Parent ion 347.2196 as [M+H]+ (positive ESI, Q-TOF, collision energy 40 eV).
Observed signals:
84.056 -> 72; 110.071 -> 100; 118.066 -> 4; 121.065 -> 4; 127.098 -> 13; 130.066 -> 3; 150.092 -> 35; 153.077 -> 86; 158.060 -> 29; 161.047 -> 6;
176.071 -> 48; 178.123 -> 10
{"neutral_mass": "346.2117", "candidate_formulas": "C12H29F3N6S (-0.9 ppm), C17H26N6O2 (+1.7 ppm), C16H30N2O6 (+5.6 ppm), C18H31FO5 (-9.3 ppm), C22H26N4 (-9.9 ppm); 29 CHNOPSFCl formulas within 10 ppm", "formula": "C17H26N6O2", "precursor_ion": "C17H27N6O2+", "fragments": "176.071 C10H10NO2+; 153.077 C6H9N4O+; 150.092 C9H12NO+; 110.071 C5H8N3+; 84.056 C3H6N3+", "rdbe": "8", "name": "1-[2-(dimethylamino)-2-(3-methoxyphenyl)ethyl]-3-[1-(4-methyl-4H-1,2,4-triazol-3-yl)ethyl]urea", "smiles": "COc1cccc(C(CNC(=O)NC(C)c2nncn2C)N(C)C)c1"}
